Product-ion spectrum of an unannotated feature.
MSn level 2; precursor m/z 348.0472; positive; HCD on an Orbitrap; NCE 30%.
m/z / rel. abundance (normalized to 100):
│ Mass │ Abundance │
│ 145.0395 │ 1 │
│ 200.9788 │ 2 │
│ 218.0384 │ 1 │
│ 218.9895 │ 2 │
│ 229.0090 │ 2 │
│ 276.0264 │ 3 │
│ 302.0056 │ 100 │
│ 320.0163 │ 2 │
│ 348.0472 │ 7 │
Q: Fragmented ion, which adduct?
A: [M+H]+
Q: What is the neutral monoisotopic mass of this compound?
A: 347.0398
Q: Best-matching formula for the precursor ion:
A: C15H14N3O3S2+
Q: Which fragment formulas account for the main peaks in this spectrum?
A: 302.0056 C13H8N3O2S2+
Q: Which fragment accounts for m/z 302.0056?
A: C13H8N3O2S2+
Q: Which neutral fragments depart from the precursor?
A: C2H6O (ethanol) to 302.0056
Q: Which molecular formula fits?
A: C15H13N3O3S2
Q: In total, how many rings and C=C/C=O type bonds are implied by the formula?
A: 11
Q: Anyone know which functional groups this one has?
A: ester; thioether; benzene ring; pyrimidine
Q: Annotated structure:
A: c1ccc2oc(Sc3nc(SC)ncc3C(=O)OCC)nc2c1
